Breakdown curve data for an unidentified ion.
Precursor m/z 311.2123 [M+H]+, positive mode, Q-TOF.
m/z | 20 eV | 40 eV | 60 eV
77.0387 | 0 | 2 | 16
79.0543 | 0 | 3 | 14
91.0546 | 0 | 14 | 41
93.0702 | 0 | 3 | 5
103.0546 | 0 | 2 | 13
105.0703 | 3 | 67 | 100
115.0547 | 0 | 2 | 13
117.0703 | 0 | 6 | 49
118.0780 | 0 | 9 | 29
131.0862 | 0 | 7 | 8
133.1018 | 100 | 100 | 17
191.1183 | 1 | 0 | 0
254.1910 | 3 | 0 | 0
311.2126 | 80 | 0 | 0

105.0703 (C8H9+) becomes the base peak at high energy, while 133.1018 (C10H13+) holds that role at low energy.
Fragments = 133.1018 C10H13+, 118.0780 C9H10+, 117.0703 C9H9+, 115.0547 C9H7+, 105.0703 C8H9+, 103.0546 C8H7+, 91.0546 C7H7+, 79.0543 C6H7+
Formula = C20H26N2O
Smiles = CC(C)c1ccc(CN(C)C(=O)NCCc2ccccc2)cc1
